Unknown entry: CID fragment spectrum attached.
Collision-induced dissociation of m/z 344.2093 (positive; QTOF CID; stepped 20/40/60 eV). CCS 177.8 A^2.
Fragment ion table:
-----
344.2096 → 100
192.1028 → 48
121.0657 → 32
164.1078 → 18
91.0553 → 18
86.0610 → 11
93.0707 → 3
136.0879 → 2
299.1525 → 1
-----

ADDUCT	[M+H]+
PRECURSOR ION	C18H26N5O2+
FRAGMENTS	192.1028 C11H14NO2+, 164.1078 C10H14NO+, 121.0657 C8H9O+, 91.0553 C7H7+, 86.0610 C4H8NO+
FORMULA	C18H25N5O2
RDBE	9
GROUPS	amide; secondary amine; benzene ring
NAME	N,N-dimethyl-2-{2-[({3-methyl-5H,6H,7H,8H-[1,2,4]triazolo[4,3-a]pyridin-6-yl}amino)methyl]phenoxy}acetamide
SMILES	Cc1nnc2n1CC(NCc1ccccc1OCC(=O)N(C)C)CC2
